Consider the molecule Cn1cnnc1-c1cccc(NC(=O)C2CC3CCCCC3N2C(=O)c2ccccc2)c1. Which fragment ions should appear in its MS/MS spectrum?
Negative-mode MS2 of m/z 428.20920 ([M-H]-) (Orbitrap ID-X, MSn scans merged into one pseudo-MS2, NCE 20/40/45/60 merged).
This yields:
over 30%: [117.04592, 158.05977 [C8H6N4-], 173.08335 [C9H9N4-]]
5 to 30%: [90.03494 [C6H4N-], 103.04280 [C7H5N-], 131.04894, 159.06760 [C8H7N4-], 171.06762 [C9H7N4-], 428.21105 [C25H26N5O2-]]
up to 5%: [41.99838 [CNO-], 115.03024, 129.04585 [C8H5N2-], 157.05195 [C8H5N4-], 172.04060 [C10H6NO2-], 199.06172 [C10H7N4O-]]
